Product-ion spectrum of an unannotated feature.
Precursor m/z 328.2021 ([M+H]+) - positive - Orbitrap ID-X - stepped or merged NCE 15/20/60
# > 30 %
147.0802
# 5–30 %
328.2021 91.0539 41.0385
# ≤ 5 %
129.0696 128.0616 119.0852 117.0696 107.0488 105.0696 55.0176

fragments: 147.0802 C10H11O+; 91.0539 C7H7+; 41.0385 C3H5+
formula: C19H25N3O2
groups: alcohol, secondary amine, benzene ring, pyrazole
smiles: OC1CC(Cn2cccn2)CC1NCc1ccc(OC2CC2)cc1
